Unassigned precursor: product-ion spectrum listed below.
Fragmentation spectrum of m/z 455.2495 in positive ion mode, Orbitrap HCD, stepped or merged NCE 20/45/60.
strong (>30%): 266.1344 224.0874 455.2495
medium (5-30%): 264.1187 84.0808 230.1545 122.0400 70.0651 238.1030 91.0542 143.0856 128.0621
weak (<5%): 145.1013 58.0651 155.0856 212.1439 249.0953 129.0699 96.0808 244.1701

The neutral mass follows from [M+H]+ as 455.2495 - 1.0073 = 454.2422 Da.
63 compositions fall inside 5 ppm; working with C30H31FN2O (+0.4 ppm; RDBE 16).
Going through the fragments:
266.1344 C18H17FN+, loss of C12H15NO
264.1187 C18H15FN+, loss of C12H17NO
238.1030 C16H13FN+, loss of C14H19NO
230.1545 C15H20NO+, loss of C15H12FN
224.0874 C15H11FN+, loss of C15H21NO
84.0808 C5H10N+, loss of C25H22FNO; tetrahydropyridinium (piperidine type)
70.0651 C4H8N+, loss of C26H24FNO
Which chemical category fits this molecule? Pyrroles / Substituted pyrroles
The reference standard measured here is Siramesine, C30H31FN2O, Fc1ccc(-n2cc(CCCCN3CCC4(CC3)OCc3ccccc34)c3ccccc32)cc1.
